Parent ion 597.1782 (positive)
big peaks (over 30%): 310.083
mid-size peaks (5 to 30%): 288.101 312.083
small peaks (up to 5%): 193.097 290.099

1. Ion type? [2M+Na]+
2. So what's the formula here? C11H17N3O4S
3. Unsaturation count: 5
4. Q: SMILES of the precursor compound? Cc1cc(C(=O)N2CCCC(NS(C)(=O)=O)C2)on1
5. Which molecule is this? N-[1-(3-methyl-1,2-oxazole-5-carbonyl)piperidin-3-yl]methanesulfonamide
6. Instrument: Bruker timsTOF Pro 2
7. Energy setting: 40 eV
8. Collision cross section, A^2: 221.7
